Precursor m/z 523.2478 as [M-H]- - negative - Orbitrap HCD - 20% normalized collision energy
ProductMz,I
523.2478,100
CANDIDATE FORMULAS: C17H39F3N8O3S2 (+2.3 ppm), C30H32N6O3 (+2.8 ppm), C22H42ClFN6OS2 (+3.2 ppm), C27H36N6O3S (-3.6 ppm); 150 CHNOPSFCl formulas within 5 ppm
FORMULA: C27H36N6O3S
PRECURSOR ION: C27H35N6O3S-
RDBE: 13
